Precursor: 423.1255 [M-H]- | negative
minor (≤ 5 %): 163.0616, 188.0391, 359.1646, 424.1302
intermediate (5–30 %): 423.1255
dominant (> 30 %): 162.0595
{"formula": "C19H25ClN4O3S", "fragments": "162.0595 C6H12NO2S-", "groups": "sulfone, urea, benzene ring, pyrazole, aryl chloride", "smiles": "CC1CN(C(=O)Nc2cnn(-c3ccc(Cl)cc3)c2C(C)C)CCS(=O)(=O)C1", "instrument": "Bruker timsTOF Pro 2", "collision_energy": "20 eV", "ccs": "213.4"}
